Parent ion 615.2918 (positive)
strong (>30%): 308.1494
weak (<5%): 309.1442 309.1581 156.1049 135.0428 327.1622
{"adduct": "[2M+H]+", "formula": "C16H21NO5", "fragments": "308.1494 C16H22NO5+", "smiles": "COc1cccc(C(=O)N(CCC(=O)O)C2CCOCC2)c1", "instrument": "Bruker timsTOF Pro 2", "collision_energy": "20 eV", "ccs": "240.1"}
